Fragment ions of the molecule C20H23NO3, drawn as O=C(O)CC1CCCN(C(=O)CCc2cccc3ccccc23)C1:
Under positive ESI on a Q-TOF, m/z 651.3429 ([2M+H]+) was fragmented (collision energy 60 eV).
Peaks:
# Intense (30-100%)
126.0922 [C7H12NO+]; 141.0703 [C11H9+]; 144.1026 [C7H14NO2+]; 183.0815 [C13H11O+]; 326.1751 [C20H24NO3+]
# Moderate (5-30%)
142.0867 [C7H12NO2+]
CCS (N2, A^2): 239.0
